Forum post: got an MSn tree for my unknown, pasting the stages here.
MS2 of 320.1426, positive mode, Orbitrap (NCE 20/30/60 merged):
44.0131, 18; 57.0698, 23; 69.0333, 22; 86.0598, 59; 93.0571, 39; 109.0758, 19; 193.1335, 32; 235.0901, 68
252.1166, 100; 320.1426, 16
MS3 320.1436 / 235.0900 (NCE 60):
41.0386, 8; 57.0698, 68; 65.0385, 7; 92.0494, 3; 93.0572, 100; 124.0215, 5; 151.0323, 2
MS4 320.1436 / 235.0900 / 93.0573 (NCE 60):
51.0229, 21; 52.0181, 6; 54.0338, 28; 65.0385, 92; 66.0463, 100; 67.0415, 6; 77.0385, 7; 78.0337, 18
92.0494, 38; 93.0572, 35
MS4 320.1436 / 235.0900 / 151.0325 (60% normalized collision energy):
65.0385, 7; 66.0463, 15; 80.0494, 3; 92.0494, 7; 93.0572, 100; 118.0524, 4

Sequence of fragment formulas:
C16H22N3O2S+, minus C4H7NO gives C12H15N2OS+, minus C6H8NOS gives C6H7N+
C16H22N3O2S+, minus C4H7NO gives C12H15N2OS+, minus C5H8O gives C7H7N2S+
What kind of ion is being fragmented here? [M+H]+
Empirical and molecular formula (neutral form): C16H21N3O2S
Name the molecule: N-({4-[(3-methylbutanoyl)amino]phenyl}carbamothioyl)cyclopropanecarboxamide
Top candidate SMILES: CC(C)CC(=O)Nc1ccc(NC(=S)NC(=O)C2CC2)cc1
